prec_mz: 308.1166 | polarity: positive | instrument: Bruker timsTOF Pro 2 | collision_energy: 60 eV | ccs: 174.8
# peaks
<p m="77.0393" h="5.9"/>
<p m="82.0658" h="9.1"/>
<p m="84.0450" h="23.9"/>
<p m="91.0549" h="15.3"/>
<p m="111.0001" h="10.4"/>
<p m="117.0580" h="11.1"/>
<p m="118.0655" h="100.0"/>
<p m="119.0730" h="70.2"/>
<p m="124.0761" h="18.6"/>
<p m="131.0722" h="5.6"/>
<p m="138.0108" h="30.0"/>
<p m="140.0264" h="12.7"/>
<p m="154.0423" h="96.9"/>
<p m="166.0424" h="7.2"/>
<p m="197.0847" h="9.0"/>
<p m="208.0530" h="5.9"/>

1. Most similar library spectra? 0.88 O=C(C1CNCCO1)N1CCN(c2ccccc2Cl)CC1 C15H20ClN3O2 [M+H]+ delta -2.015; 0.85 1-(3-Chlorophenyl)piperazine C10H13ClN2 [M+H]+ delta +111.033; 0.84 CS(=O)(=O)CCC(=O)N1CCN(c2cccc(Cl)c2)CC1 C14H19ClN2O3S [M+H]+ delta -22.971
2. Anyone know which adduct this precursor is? [M+H]+
3. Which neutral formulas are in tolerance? C15H18ClN3O2 (+1.9 ppm), C16H21NOS2 (+9.3 ppm), C10H16ClF2N7 (-9.9 ppm); 42 CHNOPSFCl formulas within 10 ppm
4. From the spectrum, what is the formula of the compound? C15H18ClN3O2
5. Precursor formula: C15H19ClN3O2+
6. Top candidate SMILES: O=C1CC(C(=O)N2CCN(c3ccccc3Cl)CC2)CN1
